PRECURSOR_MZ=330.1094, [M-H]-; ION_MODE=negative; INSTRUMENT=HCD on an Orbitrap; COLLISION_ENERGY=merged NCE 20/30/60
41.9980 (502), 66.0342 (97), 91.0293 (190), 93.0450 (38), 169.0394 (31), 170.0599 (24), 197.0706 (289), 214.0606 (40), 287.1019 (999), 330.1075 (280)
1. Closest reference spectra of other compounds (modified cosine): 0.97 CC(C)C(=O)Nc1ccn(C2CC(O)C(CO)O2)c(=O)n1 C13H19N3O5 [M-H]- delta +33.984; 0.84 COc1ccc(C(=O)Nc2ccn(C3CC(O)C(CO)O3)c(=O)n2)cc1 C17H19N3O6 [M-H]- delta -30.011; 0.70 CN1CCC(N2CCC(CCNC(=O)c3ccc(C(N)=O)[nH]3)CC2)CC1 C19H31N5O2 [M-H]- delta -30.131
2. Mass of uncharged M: 331.1168
3. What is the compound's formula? C16H17N3O5
4. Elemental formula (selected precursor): C16H16N3O5-
5. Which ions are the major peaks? 41.9980 CNO-
6. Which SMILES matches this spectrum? O=C(Nc1ccn(C2CC(O)C(CO)O2)c(=O)n1)c1ccccc1
7. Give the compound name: N4-Benzoyl-2'-deoxycytidine
